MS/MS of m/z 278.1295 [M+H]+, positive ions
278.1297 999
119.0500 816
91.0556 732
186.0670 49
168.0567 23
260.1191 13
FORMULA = C17H15N3O
PRECURSOR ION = C17H16N3O+
RDBE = 12
GROUPS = amide; benzene ring; pyrazole
SMILES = Cc1ccccc1C(=O)Nc1c[nH]nc1-c1ccccc1
INSTRUMENT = Bruker timsTOF Pro 2
COLLISION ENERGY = 20/40/60 eV combined
CCS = 172.2
